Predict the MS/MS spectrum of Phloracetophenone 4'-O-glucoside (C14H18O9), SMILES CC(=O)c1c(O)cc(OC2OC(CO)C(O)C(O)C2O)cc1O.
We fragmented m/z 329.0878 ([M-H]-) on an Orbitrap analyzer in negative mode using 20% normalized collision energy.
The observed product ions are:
strong (>30%): 167.0343 191.0341
medium (5-30%): 209.0446 329.0856
weak (<5%): 221.0443
